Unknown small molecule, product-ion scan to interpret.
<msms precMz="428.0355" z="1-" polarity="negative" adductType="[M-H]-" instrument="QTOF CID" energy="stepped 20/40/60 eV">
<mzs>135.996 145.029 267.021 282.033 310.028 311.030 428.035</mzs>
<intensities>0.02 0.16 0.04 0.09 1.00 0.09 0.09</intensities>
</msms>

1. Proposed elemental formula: C21H16ClNO5S
2. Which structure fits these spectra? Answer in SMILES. c1cccc2oc3c(c(=O)c12)C(c1ccc(Cl)cc1)N(C1CCS(=O)(=O)C1)C3=O
